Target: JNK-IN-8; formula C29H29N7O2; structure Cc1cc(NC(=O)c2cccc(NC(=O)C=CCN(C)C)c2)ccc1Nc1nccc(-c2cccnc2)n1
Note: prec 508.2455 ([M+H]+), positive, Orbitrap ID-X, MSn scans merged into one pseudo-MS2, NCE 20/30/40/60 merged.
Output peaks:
42.0339 <12> [C2H4N+]
51.0230 <8> [C4H3+]
58.0651 <18> [C3H8N+]
67.0416 <6> [C4H5N+]
69.0334 <6> [C4H5O+]
82.0651 <33> [C5H8N+]
84.0807 <21> [C5H10N+]
94.0651 <18> [C6H8N+]
95.0492 <17> [C6H7O+]
103.0543 <21>
112.0756 <100> [C6H10NO+]
130.0652 <39> [C9H8N+]
132.0808 <12> [C9H10N+]
158.0601 <29> [C10H8NO+]
160.0758 <12> [C10H10NO+]
176.0709 <13> [C10H10NO2+]
186.0551 <50> [C11H8NO2+]
188.0708 <9> [C11H10NO2+]
231.1131 <26> [C13H15N2O2+]
508.2447 <16> [C29H30N7O2+]
